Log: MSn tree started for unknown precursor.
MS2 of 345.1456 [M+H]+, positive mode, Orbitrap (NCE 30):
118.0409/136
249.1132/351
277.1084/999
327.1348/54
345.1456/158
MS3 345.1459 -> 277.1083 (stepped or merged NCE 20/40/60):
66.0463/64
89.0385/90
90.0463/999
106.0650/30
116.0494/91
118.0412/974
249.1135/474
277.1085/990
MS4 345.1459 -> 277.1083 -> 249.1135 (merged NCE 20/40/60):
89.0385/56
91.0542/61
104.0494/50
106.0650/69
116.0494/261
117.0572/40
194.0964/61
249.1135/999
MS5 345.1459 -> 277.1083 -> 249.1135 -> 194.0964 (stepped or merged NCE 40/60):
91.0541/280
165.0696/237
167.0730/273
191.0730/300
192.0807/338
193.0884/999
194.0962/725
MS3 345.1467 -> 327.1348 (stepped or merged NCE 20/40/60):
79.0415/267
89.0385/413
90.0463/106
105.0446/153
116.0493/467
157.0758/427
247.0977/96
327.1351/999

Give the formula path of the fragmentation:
C19H17N6O+ -(C3H4N2)-> C16H13N4O+ -(CO)-> C15H13N4+ -(CHN3)-> C14H12N+
C19H17N6O+ -(H2O)-> C19H15N6+
Molecular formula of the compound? C19H16N6O. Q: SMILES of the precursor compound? O=C(Nc1cc(-c2ccncc2)[nH]n1)c1ccc(Cn2cccn2)cc1.
